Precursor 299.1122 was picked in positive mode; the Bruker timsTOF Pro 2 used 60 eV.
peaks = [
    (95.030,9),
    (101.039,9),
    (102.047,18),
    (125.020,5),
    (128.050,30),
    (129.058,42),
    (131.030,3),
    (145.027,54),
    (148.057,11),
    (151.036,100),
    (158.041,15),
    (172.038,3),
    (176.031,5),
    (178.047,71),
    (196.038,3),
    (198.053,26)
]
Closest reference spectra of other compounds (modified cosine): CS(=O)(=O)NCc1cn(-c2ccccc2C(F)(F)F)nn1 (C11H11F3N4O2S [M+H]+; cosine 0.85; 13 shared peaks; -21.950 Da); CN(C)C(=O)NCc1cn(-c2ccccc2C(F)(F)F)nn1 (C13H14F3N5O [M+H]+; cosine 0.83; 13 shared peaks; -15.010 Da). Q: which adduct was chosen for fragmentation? [M+H]+. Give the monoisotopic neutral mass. 298.1041. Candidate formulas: C8H19FN6OS2 (+1.2 ppm), C13H13F3N4O (+2.6 ppm), C7H15F5N4O3 (-5.1 ppm), C12H15FN4O4 (-9.4 ppm); 38 CHNOPSFCl formulas within 10 ppm. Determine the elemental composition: C13H13F3N4O. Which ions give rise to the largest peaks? 145.027 C7H4F3+. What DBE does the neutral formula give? 8. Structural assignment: CCC(=O)NCc1cn(-c2cccc(C(F)(F)F)c2)nn1.
